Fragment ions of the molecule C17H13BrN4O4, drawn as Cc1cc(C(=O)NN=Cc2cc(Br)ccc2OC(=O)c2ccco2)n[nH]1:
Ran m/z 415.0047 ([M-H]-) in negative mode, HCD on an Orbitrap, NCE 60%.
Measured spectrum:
41.998:17[CNO-] 67.018:3[C4H3O-] 78.034:5 78.918:37[Br-] 81.045:6[C4H5N2-] 106.040:100[C5H4N3-] 110.024:4 195.940:12[C7H3BrNO-] 210.939:2[C8H4BrO2-]
